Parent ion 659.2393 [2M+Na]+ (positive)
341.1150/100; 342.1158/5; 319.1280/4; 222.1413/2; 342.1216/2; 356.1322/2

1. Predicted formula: C13H22N2O5S
2. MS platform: Bruker timsTOF Pro 2
3. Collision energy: 20 eV
4. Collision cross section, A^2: 231.2
